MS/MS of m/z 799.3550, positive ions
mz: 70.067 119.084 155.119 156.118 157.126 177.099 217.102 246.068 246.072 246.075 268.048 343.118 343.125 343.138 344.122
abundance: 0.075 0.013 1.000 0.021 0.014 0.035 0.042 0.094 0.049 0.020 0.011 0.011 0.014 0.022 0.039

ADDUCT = [2M+H]+
FORMULA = C20H25N5O2S
SMILES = CC(C)(c1ccccc1)c1nnc(NC(=O)N2CCCC2C(=O)NC2CC2)s1
NAME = N2-cyclopropyl-N1-[5-(2-phenylpropan-2-yl)-1,3,4-thiadiazol-2-yl]pyrrolidine-1,2-dicarboxamide
INSTRUMENT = Bruker timsTOF Pro 2
COLLISION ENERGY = 60 eV
CCS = 275.5
